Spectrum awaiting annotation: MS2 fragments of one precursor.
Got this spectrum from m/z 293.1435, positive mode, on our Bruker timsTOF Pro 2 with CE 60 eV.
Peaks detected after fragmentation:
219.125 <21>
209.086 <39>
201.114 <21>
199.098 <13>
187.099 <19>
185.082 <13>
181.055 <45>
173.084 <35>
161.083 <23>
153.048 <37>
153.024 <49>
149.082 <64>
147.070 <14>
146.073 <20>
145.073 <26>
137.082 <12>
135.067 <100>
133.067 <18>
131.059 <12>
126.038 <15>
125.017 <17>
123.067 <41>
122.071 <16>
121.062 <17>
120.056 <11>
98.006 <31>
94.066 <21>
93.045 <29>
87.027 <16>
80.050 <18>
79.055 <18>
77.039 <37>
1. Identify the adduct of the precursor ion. [M+H]+
2. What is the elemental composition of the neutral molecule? C14H20N4OS
3. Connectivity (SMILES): OC1CN(c2cc(N3CCSCC3)ncn2)CC12CC2
4. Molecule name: 5-[6-(thiomorpholin-4-yl)pyrimidin-4-yl]-5-azaspiro[2.4]heptan-7-ol
